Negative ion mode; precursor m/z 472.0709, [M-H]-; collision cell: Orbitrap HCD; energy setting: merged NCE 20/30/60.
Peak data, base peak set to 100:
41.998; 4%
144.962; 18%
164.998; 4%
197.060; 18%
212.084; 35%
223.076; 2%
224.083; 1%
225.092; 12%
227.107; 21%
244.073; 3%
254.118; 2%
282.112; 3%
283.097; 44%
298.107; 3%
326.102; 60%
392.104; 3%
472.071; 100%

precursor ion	C24H20Cl2NO5-
formula	C24H21Cl2NO5
rdbe	14
smiles	COc1cccc(OC)c1-c1ccc(CC(NC(=O)c2c(Cl)cccc2Cl)C(=O)O)cc1
